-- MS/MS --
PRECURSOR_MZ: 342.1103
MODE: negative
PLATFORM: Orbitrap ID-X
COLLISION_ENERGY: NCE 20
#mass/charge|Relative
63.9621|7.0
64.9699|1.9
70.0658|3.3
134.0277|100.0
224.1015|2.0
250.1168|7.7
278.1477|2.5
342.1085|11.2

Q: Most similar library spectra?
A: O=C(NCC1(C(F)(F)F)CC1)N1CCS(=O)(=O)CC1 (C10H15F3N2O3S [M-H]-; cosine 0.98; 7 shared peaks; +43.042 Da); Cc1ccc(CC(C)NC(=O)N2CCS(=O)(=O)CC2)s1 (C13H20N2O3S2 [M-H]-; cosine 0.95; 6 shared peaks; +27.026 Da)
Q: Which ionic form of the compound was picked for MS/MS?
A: [M-H]-
Q: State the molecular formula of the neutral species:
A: C12H20F3N3O3S
Q: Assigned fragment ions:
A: 250.1168 C10H15F3N3O-, 134.0277 C4H8NO2S-, 63.9621 O2S-
Q: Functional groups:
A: sulfone; tertiary amine; urea; pyrrolidine; trifluoromethyl
Q: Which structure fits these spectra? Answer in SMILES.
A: N1(C(=O)NCC2CCN(CC(F)(F)F)C2)CCS(=O)(=O)CC1
